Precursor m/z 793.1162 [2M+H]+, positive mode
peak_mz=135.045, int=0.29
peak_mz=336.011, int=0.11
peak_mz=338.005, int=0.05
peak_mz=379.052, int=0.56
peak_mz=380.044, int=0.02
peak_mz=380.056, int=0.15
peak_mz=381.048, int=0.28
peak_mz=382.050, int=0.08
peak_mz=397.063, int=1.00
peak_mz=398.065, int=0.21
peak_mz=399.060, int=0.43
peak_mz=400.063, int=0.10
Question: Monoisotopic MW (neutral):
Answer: 396.0547
Question: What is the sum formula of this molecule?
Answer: C17H17ClN2O5S
Question: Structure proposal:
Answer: CN(C)S(=O)(=O)c1ccc(Cl)c(C(=O)NCc2ccc(C(=O)O)cc2)c1
Question: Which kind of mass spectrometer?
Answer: Bruker timsTOF Pro 2
Question: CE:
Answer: stepped 20/40/60 eV
Question: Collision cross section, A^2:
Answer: 255.4
